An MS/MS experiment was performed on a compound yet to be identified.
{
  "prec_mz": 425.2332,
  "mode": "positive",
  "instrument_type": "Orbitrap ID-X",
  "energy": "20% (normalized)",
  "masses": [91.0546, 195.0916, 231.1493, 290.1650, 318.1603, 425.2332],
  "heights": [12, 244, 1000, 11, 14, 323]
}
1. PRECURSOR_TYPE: [M+H]+
2. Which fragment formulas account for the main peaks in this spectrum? 231.1493 C14H19N2O+, 195.0916 C13H11N2+
3. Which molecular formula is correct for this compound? C27H28N4O
4. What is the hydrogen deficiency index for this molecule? 16
5. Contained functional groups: amide, secondary amine, benzene ring, piperidine, imidazole
6. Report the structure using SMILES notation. O=C(NCc1ccccc1)C(C1CCNCC1)n1c(-c2ccccc2)nc2ccccc21
